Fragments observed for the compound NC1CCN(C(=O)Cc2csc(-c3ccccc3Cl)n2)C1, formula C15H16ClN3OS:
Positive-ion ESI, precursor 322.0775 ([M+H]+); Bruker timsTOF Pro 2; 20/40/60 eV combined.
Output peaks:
(70.066 4) | (70.996 4) | (87.093 9) | (138.012 10) | (207.999 41) | (235.994 47) | (276.036 3) | (322.079 100)
